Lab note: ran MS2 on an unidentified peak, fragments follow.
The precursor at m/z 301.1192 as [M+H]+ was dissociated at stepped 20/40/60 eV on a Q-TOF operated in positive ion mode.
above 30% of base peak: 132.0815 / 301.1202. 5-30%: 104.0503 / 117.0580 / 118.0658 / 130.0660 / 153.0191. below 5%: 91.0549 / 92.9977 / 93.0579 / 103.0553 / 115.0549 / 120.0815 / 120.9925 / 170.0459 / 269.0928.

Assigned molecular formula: C16H16N2O4. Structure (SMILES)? COC(=O)c1coc(C(=O)NCC2(c3ccncc3)CC2)c1.
